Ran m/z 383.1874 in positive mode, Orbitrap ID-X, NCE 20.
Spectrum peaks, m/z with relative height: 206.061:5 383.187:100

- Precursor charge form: [M+H]+
- Molecular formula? C21H23FN4O2
- Best-matching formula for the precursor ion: C21H24FN4O2+
- MS2 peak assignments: 206.061 C11H9FNO2+
- Structure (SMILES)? c1cncc(N2CCN(C(=O)c3cc(N4CCCC4=O)ccc3F)CC2)c1C
